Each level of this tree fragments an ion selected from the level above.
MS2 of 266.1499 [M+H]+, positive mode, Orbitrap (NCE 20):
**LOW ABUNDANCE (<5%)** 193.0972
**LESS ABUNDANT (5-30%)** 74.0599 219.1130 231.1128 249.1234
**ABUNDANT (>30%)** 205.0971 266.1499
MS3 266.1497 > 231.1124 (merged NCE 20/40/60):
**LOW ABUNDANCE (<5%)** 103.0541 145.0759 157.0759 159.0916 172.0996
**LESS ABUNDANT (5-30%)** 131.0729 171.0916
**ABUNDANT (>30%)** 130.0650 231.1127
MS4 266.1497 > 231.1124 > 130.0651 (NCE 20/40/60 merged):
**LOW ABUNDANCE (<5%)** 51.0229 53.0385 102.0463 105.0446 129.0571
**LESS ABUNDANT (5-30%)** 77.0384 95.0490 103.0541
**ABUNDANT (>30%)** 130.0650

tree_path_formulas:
C13H20N3O3+ -(H5NO)-> C13H15N2O2+ -(C4H7NO2)-> C9H8N+
FORMULA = C13H19N3O3
SMILES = N1(c2ccc(NCC(O)CN)cc2)CCOCC1=O
